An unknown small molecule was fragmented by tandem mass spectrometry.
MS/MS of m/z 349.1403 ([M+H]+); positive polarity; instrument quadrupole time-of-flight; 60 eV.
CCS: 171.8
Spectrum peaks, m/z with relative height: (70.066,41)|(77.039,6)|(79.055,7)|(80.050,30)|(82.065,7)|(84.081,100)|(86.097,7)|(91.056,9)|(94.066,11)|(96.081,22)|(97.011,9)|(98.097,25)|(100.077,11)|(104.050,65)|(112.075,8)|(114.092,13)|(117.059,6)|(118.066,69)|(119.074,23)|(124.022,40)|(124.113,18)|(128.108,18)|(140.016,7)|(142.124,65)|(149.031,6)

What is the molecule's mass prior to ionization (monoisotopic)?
348.1319
State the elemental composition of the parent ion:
C15H23F2N2O3S+
Major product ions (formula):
142.124 C8H16NO+, 98.097 C6H12N+, 84.081 C5H10N+, 80.050 C5H6N+, 70.066 C4H8N+
Write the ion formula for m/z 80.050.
C5H6N+
Seeing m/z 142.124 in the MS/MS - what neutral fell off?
C7H7F2NO2S
Which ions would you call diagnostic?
100.077 = methylene-morpholinium
Q: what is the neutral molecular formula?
C15H22F2N2O3S
Sum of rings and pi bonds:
5
Q: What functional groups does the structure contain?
tertiary amine, aniline nitrogen, benzene ring, morpholine
Structural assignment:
CC1CN(CCNc2ccccc2S(=O)(=O)C(F)F)CC(C)O1
